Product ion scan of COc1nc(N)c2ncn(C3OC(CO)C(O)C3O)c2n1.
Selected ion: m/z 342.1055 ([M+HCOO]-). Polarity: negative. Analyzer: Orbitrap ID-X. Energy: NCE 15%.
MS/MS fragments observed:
44.9976 285
164.0568 999
296.0988 321 C11H14N5O5-
342.1043 42
